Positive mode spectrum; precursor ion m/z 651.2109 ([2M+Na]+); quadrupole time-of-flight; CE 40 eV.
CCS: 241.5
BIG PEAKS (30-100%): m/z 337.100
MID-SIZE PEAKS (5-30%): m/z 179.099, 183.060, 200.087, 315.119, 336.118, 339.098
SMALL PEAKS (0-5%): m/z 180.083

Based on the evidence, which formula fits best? C14H19FN2O3S. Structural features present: amide, sulfonamide, benzene ring, piperidine, aryl fluoride. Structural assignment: Cc1ccc(F)c(C(=O)N2CCCC(CS(N)(=O)=O)C2)c1.
